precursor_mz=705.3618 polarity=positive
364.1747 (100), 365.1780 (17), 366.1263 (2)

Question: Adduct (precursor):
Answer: [2M+Na]+
Question: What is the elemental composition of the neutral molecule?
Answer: C18H23N5O2
Question: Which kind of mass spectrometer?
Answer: Bruker timsTOF Pro 2
Question: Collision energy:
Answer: 20 eV
Question: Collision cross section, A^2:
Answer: 265.1
